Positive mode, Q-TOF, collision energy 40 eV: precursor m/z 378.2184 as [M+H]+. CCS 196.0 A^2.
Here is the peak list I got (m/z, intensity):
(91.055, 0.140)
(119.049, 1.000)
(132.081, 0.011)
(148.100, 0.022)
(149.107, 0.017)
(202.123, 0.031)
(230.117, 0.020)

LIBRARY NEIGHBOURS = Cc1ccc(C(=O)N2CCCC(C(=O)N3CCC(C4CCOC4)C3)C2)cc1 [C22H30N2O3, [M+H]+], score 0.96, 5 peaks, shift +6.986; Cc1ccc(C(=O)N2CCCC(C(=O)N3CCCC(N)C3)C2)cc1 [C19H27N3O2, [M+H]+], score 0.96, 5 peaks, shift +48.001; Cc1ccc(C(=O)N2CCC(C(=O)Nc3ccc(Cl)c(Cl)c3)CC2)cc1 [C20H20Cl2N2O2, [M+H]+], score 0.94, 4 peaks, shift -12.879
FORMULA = C23H27N3O2
FRAGMENTS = 202.123 C13H16NO+, 119.049 C8H7O+, 91.055 C7H7+
SMILES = Cc1ccc(C(=O)N2CCCC(C(=O)N3CCCC3c3ccncc3)C2)cc1
